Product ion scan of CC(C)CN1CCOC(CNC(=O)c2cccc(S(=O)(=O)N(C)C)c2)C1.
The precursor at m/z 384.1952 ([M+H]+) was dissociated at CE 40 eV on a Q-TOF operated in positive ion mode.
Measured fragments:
72.081; 5 [C4H10N+] / 80.049; 2 [C5H6N+] / 82.065; 3 [C5H8N+] / 100.076; 36 [C5H10NO+] / 100.112; 5 [C6H14N+] / 105.034; 13 [C7H5O+] / 108.012; 3 [C2H6NO2S+] / 121.029; 7 / 128.144; 3 [C8H18N+] / 130.123; 5 [C7H16NO+] / 142.123; 12 [C8H16NO+] / 154.123; 3 [C9H16NO+] / 156.139; 80 [C9H18NO+] / 168.996; 36 [C7H5O3S+] / 212.038; 100 [C9H10NO3S+] / 214.041; 11 / 225.070; 4 / 256.065; 2 [C11H14NO4S+] / 328.133; 4 [C14H22N3O4S+] / 384.196; 14 [C18H30N3O4S+]
